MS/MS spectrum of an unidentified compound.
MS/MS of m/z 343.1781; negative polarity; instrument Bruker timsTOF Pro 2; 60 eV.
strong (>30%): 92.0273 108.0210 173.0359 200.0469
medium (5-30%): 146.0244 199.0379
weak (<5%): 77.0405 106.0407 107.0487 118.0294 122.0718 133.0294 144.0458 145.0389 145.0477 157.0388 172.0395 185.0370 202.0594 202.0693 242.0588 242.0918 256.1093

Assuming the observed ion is [M-H]-, M is 343.1781 + 1.0073 = 344.1854 Da.
Mass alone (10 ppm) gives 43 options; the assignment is C18H24N4O3, error +1.6 ppm, RDBE 9.
Explaining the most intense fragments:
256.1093 C14H14N3O2-, loss of C4H9NO
200.0469 C10H6N3O2-, loss of C8H17NO
146.0244 C8H4NO2-, loss of C10H19N3O
133.0294 C8H5O2-, loss of C10H18N4O
122.0718 C6H8N3-, loss of C12H15NO3
108.0210 C4H2N3O-, loss of C14H21NO2
92.0273 C4H2N3-, loss of C14H21NO3
Substructure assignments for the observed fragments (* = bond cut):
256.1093 *Oc1cccc(C(=O)Nc2ccn(C(C)(C)C)n2)c1
200.0469 *Oc1cccc(C(=O)Nc2ccn(*)n2)c1
146.0244 *COc1cccc(C(=O)N*)c1
108.0210 *C(=O)Nc1ccn(*)n1
Best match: CN(C)C(=O)COc1cccc(C(=O)Nc2ccn(C(C)(C)C)n2)c1 [C18H24N4O3]
Closely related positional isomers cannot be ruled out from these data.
